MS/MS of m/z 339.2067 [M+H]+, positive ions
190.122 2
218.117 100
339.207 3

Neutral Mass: 338.1994
Formula: C21H26N2O2
Fragments: 218.117 C13H16NO2+
Smiles: Cc1ccc(NC(=O)CCCC(=O)Nc2ccc(C)c(C)c2)cc1C
Instrument: Orbitrap ID-X
Collision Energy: 15% (normalized)
